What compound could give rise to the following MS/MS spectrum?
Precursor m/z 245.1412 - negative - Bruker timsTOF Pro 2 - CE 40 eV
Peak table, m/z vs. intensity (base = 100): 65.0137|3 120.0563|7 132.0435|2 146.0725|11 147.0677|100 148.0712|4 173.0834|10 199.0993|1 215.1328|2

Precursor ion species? [M-H]-
Neutral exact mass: 246.1481
Note: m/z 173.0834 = C9H9N4-
Proposed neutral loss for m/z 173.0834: C4H8O
Which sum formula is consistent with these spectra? C13H18N4O
What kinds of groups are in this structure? alcohol, aniline nitrogen, nitrile, pyrimidine
Please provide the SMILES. C1CC1(CO)C(C)Nc1cc(C#N)nc(CC)n1
